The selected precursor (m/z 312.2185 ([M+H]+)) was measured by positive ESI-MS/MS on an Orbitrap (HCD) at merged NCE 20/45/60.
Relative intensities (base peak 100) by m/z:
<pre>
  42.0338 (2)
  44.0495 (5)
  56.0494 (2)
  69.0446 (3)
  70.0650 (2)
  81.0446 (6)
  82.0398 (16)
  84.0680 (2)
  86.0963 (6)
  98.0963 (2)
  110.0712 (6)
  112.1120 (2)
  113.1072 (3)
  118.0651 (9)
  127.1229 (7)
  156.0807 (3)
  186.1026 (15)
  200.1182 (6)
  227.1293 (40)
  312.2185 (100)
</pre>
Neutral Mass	311.2110
Formula	C18H25N5
Rdbe	9
Smiles	c1ccc(-c2nnc(C)c(N3CCN(CCC)CC3)n2)cc1C
Name	6-methyl-3-(3-methylphenyl)-5-(4-propylpiperazin-1-yl)-1,2,4-triazine
